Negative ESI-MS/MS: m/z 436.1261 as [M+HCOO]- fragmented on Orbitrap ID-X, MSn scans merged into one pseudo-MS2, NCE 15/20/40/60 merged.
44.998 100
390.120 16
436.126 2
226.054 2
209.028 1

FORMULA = C20H25NO3S2
SMILES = CS(=O)(=O)c1ccc(CCC(=O)NCC2(c3cccs3)CCCC2)cc1
